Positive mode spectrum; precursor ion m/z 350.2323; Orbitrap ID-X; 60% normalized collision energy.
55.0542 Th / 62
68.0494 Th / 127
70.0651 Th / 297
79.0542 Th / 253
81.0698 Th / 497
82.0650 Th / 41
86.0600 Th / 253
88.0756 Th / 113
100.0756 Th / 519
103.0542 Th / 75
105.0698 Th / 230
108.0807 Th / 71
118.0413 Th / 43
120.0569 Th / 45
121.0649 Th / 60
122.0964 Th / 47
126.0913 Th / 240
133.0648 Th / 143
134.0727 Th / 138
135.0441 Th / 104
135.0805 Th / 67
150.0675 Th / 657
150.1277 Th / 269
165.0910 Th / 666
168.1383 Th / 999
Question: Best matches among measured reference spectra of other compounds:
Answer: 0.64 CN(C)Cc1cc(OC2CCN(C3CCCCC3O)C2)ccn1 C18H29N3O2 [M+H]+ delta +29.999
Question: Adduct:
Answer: [M+H]+
Question: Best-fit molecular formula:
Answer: C20H31NO4
Question: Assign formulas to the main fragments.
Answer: 168.1383 C10H18NO+; 165.0910 C10H13O2+; 150.0675 C9H10O2+
Question: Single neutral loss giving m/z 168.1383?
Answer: C10H14O3
Question: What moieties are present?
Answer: alcohol; methoxy; tertiary amine; benzene ring; pyrrolidine
Question: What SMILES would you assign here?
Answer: COc1ccc(CCOC2CCCCC2N2CCC(O)C2)cc1OC
Question: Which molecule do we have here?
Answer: Vernakalant
